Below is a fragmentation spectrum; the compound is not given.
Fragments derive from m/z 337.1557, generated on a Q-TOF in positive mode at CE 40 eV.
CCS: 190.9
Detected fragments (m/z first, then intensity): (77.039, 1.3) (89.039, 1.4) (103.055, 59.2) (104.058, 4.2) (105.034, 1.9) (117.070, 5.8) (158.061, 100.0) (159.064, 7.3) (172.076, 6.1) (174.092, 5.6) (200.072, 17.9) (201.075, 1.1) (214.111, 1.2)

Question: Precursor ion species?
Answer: [M+H]+
Question: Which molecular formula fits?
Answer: C20H20N2O3
Question: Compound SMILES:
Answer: c1ccccc1-c1cnc(CCC(=O)Nc2ccc(COC)cc2)o1
